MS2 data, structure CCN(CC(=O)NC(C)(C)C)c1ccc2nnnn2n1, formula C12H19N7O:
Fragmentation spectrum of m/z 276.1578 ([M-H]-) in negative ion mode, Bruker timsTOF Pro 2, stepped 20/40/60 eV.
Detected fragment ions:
91.030  0.650
92.025  0.120
93.047  0.204
120.033  0.169 "C4H2N5-"
121.077  0.249 "C7H9N2-"
134.036  1.000
149.083  0.159
163.075  0.161 "C6H7N6-"
177.090  0.930 "C7H9N6-"
204.077  0.218 "C8H8N6O-"
248.126  0.099 "C10H14N7O-"
276.157  0.264 "C12H18N7O-"
Collision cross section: 165.8
